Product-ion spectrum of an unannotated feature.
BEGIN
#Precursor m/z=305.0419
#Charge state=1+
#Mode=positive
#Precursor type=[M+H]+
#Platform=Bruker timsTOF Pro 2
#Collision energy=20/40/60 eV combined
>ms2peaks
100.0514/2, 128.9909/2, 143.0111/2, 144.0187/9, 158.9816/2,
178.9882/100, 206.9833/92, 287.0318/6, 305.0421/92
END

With [M+H]+ as the ion type, we get M = 305.0419 - 1.0073 = 304.0346.
77 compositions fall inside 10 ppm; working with C11H8ClF3N4O (+2.5 ppm; RDBE 8).
MS2 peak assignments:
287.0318 C11H7ClF3N4+, loss of water (H2O)
206.9833 C8H3ClF3O+, loss of C3H6N4
178.9882 C7H3ClF3+, loss of C4H6N4O
Output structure Cn1cnnc1NC(=O)c1cc(Cl)cc(C(F)(F)F)c1, formula C11H8ClF3N4O.
